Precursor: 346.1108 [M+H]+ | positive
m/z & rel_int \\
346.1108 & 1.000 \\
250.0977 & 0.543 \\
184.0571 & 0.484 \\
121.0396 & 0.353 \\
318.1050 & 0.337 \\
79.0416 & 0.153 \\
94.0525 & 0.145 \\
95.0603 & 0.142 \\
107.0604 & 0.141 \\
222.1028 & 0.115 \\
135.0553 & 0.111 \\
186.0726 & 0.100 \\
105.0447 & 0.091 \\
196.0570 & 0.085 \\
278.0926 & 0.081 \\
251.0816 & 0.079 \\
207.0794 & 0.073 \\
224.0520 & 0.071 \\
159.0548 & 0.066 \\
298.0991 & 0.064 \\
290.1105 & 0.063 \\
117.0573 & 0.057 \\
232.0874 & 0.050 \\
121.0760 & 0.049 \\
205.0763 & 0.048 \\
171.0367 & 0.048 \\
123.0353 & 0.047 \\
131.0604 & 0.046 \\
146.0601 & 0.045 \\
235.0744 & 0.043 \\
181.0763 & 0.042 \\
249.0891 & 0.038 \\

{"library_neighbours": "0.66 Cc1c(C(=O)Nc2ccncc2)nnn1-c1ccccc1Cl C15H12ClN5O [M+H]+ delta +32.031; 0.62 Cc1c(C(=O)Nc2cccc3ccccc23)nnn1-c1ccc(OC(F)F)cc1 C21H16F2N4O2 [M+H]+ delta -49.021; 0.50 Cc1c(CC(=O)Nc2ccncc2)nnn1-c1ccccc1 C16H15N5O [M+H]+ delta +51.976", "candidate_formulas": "C16H13F2N5O2 (-0.6 ppm), C16H21F2NOS2 (+0.8 ppm), C10H23N3O6S2 (+2.0 ppm), C13H22F3NO2S2 (-2.6 ppm), C19H15N5S (-3.7 ppm); 38 CHNOPSFCl formulas within 5 ppm", "formula": "C16H13F2N5O2", "precursor_ion": "C16H14F2N5O2+", "fragments": "159.0548 C9H7N2O+, 121.0396 C6H5N2O+, 105.0447 C6H5N2+, 95.0603 C5H7N2+", "smiles": "FC(F)Oc1ccc(-n2nnc(C(=O)Nc3cccnc3)c2C)cc1", "name": "1-[4-(difluoromethoxy)phenyl]-5-methyl-N-(3-pyridinyl)-1H-1,2,3-triazole-4-carboxamide", "instrument": "Orbitrap ID-X", "collision_energy": "merged NCE 20/30/60"}
